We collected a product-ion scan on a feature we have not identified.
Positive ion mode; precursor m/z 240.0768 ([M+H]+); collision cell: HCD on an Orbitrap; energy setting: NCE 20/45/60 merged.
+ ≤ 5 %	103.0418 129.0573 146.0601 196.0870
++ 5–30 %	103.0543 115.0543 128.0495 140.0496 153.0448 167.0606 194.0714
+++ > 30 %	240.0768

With [M+H]+ as the ion type, we get M = 240.0768 - 1.0073 = 239.0695.
Candidates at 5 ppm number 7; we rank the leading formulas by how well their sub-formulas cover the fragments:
C13H9N3O2 +0.2 ppm, 100%
C5H11ClFN7O -1.0 ppm, 46%
C10H10FN3O3 -4.6 ppm, 46%
best_formula=C13H9N3O2 ppm_error=+0.2 rdbe=11
Formulas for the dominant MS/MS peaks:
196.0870 C12H10N3+, loss of carbon dioxide (CO2)
194.0714 C12H8N3+, loss of formic acid (or H2O + CO) (CH2O2)
Give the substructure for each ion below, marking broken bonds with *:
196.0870 *c1cc2nccc(-c3ccccc3)n2n1
194.0714 *c1cc2nccc(-c3ccccc3)n2n1
So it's O=C(O)c1cc2nccc(-c3ccccc3)n2n1, which fits C13H9N3O2.
